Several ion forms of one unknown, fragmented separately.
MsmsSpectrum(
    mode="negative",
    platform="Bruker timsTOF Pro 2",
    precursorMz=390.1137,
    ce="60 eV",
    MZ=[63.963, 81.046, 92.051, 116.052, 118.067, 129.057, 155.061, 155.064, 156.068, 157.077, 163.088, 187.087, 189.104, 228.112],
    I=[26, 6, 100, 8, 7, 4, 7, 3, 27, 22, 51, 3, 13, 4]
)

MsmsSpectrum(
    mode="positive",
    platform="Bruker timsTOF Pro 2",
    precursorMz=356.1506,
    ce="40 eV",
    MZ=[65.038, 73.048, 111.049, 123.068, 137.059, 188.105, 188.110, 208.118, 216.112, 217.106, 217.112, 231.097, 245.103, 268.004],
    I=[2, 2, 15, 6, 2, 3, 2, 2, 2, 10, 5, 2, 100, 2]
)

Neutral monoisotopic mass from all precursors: 355.1443 from 390.1137 as [M+Cl]-; 355.1433 from 356.1506 as [M+H]+.
Question: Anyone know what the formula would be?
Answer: C18H18FN5O2
Question: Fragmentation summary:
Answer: from the [M+H]+ precursor, 245.103 C12H13N4O2+, 217.106 C11H13N4O+, 111.049 C6H6FN+
Question: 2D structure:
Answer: COc1cc(Cc2cnc(N)nc2N)ccc1OCc1ccncc1F
